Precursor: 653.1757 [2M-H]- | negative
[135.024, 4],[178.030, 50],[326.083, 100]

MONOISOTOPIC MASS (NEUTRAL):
327.0907
Which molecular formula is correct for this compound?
C18H14FNO4
Which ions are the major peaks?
326.083 C18H13FNO4-
Structural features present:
carboxylic acid; amide; benzene ring; furan; aryl fluoride
Assigned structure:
c1ccc(F)c2oc(C(=O)NCC(C(=O)O)c3ccccc3)cc12
Instrument:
Bruker timsTOF Pro 2
Which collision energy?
stepped 20/40 eV
CCS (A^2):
243.4
